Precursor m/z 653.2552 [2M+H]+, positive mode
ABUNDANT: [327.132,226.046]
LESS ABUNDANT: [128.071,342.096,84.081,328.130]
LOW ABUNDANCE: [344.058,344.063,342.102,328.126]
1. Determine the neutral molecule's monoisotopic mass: 326.1242
2. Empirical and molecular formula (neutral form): C16H17F3N2O2
3. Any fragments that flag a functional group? 84.081 = tetrahydropyridinium (piperidine type)
4. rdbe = 8
5. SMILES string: Cn1c(C(=O)N2CCCC(O)C2)cc2cc(C(F)(F)F)ccc21
6. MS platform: Bruker timsTOF Pro 2
7. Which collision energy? stepped 20/40/60 eV
8. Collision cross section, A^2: 238.0
